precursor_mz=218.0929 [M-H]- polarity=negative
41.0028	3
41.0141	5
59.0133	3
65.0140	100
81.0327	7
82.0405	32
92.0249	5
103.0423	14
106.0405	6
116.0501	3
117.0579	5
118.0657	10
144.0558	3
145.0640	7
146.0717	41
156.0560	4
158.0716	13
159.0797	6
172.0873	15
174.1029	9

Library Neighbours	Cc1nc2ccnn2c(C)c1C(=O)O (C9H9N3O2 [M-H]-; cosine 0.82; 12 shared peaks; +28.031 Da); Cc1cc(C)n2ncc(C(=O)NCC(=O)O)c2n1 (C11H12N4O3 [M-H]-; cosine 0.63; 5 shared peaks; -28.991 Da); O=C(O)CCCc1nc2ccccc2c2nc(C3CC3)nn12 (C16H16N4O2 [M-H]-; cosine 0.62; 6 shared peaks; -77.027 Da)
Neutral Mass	219.1008
Candidate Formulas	C6H14ClN7 (+1.2 ppm), C11H13N3O2 (-2.7 ppm), C6H13F4N3O (+3.2 ppm)
Formula	C11H13N3O2
Fragments	172.0873 C10H10N3-; 158.0716 C9H8N3-; 146.0717 C8H8N3-
Diagnostic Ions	59.0133 = acetate or sugar cross-ring ion
Smiles	Cc1c(CCC(=O)O)c(C)nc2ccnn12
Instrument	Orbitrap ID-X
Collision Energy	60% (normalized)
